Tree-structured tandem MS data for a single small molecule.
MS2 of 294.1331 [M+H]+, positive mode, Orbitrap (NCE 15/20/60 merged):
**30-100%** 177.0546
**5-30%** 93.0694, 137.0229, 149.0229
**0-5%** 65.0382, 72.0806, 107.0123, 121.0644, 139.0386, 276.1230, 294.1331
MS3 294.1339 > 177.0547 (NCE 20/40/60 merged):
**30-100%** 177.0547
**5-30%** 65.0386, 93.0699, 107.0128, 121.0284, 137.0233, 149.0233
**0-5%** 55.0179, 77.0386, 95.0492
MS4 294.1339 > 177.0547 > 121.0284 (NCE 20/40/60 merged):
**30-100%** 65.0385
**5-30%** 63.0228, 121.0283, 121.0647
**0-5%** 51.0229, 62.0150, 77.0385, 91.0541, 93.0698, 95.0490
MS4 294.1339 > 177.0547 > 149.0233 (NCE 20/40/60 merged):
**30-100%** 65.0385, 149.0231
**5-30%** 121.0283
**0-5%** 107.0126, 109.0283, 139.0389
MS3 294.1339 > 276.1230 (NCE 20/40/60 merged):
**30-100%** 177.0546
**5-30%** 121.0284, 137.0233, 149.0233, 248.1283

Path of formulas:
C15H20NO5+ -(C5H11NO2)-> C10H9O3+ -(C3H4O)-> C7H5O2+
C15H20NO5+ -(C5H11NO2)-> C10H9O3+ -(C2H4)-> C8H5O3+
C15H20NO5+ -(H2O)-> C15H18NO4+
Formula: C15H19NO5
Smiles: c12cc(C(=O)NC(C(=O)O)C(C)C)ccc1OCCCO2
